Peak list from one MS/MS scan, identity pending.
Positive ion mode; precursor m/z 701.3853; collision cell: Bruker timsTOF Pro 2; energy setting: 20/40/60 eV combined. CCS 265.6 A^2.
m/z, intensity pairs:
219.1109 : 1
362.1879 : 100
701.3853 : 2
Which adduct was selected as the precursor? [2M+Na]+
Based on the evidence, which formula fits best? C17H29N3O2S
Report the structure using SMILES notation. CCC(CC)n1ncc(C(=O)N2CCS(=O)C(C)(C)CC2)c1C
